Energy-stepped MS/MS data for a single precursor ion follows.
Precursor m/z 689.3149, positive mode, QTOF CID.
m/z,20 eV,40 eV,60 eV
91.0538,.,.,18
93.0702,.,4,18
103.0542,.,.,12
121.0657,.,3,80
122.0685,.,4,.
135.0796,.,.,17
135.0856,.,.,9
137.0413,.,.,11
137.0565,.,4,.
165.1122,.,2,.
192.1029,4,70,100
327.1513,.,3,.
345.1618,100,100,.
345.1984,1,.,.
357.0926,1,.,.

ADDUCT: [2M+H]+
FORMULA: C19H21FN2O3
SMILES: CCNC(=O)COc1cccc(CNC(=O)c2cc(C)ccc2F)c1
